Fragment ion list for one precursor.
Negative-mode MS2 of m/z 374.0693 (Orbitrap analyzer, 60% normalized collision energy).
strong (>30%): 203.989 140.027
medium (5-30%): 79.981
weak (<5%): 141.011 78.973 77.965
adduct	[M+HCOO]-
formula	C12H16ClN5O2S
smiles	Cc1cc(S(=O)(=O)NCc2nc(N(C)C)n[nH]2)ccc1Cl
